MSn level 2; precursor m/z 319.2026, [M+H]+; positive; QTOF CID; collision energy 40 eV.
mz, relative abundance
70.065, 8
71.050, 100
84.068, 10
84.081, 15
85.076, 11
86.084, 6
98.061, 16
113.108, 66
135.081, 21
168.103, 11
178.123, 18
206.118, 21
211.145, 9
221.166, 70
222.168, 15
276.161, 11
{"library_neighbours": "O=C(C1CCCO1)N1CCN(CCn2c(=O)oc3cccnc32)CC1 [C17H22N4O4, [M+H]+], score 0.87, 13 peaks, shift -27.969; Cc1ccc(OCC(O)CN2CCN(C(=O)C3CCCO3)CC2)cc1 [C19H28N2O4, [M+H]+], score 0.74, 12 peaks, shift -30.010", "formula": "C18H26N2O3", "precursor_ion": "C18H27N2O3+", "smiles": "Cc1ccc(OCCN2CCN(C(=O)C3CCCO3)CC2)cc1"}
